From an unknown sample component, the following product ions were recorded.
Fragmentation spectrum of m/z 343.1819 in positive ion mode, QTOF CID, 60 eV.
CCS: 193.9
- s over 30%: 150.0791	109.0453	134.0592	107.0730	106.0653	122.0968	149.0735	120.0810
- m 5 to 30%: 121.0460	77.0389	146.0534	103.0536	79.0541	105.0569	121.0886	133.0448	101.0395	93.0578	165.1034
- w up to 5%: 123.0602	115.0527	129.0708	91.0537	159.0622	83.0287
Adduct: [M+H]+
Formula: C20H23FN2O2
Smiles: CN(C)c1cccc(C(=O)NC2(c3cccc(F)c3)CCOCC2)c1
